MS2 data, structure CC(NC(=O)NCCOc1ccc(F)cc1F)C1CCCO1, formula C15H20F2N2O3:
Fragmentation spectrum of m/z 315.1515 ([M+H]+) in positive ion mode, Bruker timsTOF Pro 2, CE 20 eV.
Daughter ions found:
s [30-100%]: 99.0812	116.1077
m [5-30%]: 174.0731	315.1523
CCS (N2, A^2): 168.9
